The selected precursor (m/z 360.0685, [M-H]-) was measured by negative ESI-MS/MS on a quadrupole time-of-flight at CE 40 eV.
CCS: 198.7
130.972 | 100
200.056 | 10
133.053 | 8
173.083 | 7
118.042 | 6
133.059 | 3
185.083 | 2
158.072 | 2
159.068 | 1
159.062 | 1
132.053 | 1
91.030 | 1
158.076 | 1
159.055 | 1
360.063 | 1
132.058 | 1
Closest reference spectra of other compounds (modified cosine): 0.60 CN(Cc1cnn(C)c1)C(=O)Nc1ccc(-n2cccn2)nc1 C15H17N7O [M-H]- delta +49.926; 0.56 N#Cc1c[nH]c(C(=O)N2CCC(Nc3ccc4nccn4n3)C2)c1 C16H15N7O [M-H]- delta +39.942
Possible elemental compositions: C16H16ClN5OS (-1.8 ppm), C15H13FN5O3P (+4.9 ppm), C16H21ClFNOS2 (+5.7 ppm), C19H12ClN5O (+7.6 ppm), C17H8FN7O2 (+9.5 ppm); 116 CHNOPSFCl formulas within 10 ppm
Formula: C16H16ClN5OS
Translate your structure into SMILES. N1(C(=O)c2scc(C)c2Cl)CCC(Nc2ccc3nccn3n2)C1
